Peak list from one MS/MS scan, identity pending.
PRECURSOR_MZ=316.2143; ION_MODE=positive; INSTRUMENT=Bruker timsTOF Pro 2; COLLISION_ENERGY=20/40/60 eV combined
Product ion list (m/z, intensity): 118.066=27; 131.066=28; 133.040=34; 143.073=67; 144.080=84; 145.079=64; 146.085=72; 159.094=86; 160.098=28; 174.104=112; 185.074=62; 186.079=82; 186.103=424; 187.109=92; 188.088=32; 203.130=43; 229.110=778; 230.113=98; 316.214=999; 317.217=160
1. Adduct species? [M+H]+
2. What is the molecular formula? C17H25N5O
3. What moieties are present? urea; pyridine; pyrazole
4. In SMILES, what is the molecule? Cc1cc(C)n(-c2ccc(CNC(=O)NC(C)C(C)C)cn2)n1
